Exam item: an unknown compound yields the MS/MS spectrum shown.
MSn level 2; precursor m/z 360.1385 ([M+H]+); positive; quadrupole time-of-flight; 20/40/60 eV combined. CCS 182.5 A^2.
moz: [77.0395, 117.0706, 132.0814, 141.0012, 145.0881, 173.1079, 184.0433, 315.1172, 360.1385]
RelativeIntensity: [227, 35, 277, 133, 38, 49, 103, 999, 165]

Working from [M+H]+: M = 360.1385 - 1.0073 = 359.1312 Da.
Mass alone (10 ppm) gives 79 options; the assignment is C18H21N3O3S, error +2.4 ppm, RDBE 10.
Candidate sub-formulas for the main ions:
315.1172 C17H19N2O2S+, loss of formamide (or NH3 + CO) (CH3NO)
184.0433 C8H10NO2S+, loss of C10H12N2O
141.0012 C6H5O2S+, loss of C12H17N3O
132.0814 C9H10N+, loss of C9H12N2O3S
77.0395 C6H5+, loss of C12H17N3O3S; phenyl
Assigned: 2-(2-benzenesulfonamidoethyl)-1,2,3,4-tetrahydroisoquinoline-1-carboxamide / C18H21N3O3S / N1(CCNS(=O)(=O)c2ccccc2)CCc2ccccc2C1C(N)=O
